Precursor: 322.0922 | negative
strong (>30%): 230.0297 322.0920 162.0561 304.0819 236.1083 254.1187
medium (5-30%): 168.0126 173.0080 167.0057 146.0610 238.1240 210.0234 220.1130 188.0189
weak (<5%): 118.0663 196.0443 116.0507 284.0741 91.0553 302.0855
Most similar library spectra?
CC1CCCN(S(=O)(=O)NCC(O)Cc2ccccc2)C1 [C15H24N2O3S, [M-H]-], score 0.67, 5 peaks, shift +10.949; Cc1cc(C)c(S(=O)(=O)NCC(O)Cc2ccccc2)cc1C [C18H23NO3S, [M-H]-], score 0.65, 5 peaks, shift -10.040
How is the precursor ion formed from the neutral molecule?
[M-H]-
How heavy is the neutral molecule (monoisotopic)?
323.0991
Q: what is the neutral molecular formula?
C16H18FNO3S
Peak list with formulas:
304.0819 C16H15FNO2S-; 230.0297 C9H9FNO3S-; 168.0126 C7H6NO2S-
Present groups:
alcohol; sulfonamide; benzene ring; aryl fluoride
Identify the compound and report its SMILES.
O=S(=O)(Cc1ccccc1F)NCC(O)Cc1ccccc1
Give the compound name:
1-(2-fluorophenyl)-N-(2-hydroxy-3-phenylpropyl)methanesulfonamide
MS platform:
Bruker timsTOF Pro 2
Energy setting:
20 eV
CCS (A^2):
174.7
